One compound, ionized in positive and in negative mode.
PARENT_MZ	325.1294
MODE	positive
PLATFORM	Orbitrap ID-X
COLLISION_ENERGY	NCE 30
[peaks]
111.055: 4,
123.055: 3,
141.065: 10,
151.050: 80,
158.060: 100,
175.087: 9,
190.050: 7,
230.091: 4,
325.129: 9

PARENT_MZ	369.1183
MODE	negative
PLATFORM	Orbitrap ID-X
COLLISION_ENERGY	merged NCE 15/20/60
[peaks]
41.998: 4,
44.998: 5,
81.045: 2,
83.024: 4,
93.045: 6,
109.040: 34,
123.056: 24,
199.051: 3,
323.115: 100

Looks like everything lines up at 324.1221 from 325.1294 as [M+H]+; 324.1201 from 369.1183 as [M+HCOO]- neutral.
What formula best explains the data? C17H16N4O3
Main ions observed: from the [M+H]+ precursor, 175.087 C10H11N2O+; 158.060 C10H8NO+; 151.050 C7H7N2O2+; 111.055 C5H7N2O+
Annotated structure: Cc1cc(=O)n(CC(=O)NCc2ccc(-c3ccoc3)nc2)cn1
